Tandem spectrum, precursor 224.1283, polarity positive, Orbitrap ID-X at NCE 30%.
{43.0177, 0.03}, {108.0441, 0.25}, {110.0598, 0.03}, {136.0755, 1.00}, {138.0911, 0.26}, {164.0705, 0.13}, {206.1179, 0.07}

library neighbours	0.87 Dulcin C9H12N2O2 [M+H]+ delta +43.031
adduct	[M+H]+
candidate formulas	C12H17NO3 (+0.8 ppm), C10H19F2NS (+1.8 ppm), C9H18FNO4 (-4.3 ppm), C7H18ClN5O (+4.6 ppm)
formula	C12H17NO3
rdbe	5
class	Benzene and substituted derivatives / Anilides
name	Bucetin
smiles	CCOc1ccc(NC(=O)CC(C)O)cc1
